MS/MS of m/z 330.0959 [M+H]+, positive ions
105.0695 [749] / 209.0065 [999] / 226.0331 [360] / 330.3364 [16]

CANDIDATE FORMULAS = C18H16FNO2S (+0.1 ppm), C10H17F6NO2S (+0.6 ppm), C10H18ClF2N5OS (-0.7 ppm), C10H20FN3O4S2 (+2.1 ppm), C9H16FN3O9 (+4.8 ppm); 34 CHNOPSFCl formulas within 5 ppm
FORMULA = C18H16FNO2S
RDBE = 11
GROUPS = amide; methoxy; benzene ring; thiophene; aryl fluoride
SMILES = COc1c(C(=O)NC(C)c2ccccc2)sc2cccc(F)c12
NAME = 4-fluoro-3-methoxy-N-(1-phenylethyl)-1-benzothiophene-2-carboxamide
INSTRUMENT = Orbitrap ID-X
COLLISION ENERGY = NCE 30
